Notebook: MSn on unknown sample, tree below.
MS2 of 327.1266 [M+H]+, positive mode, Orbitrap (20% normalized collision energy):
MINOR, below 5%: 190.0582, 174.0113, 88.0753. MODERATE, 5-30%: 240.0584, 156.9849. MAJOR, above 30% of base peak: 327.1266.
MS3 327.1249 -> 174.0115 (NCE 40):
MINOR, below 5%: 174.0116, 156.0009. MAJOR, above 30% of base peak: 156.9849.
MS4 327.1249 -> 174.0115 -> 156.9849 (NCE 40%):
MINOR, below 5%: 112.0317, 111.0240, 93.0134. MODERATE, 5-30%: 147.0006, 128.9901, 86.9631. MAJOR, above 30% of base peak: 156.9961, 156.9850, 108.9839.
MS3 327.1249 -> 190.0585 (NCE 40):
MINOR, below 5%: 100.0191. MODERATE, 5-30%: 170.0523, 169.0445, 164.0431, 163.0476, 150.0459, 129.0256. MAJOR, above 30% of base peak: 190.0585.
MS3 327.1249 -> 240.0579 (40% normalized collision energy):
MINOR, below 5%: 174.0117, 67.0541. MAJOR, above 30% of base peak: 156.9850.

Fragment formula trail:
C16H21ClFN2O2+ -(C9H15NO)-> C7H6ClFNO+ -(H3N)-> C7H3ClFO+
formula: C16H20ClFN2O2
smiles: O=C(NCC1(N2CCOCC2)CCC1)c1c(F)cccc1Cl
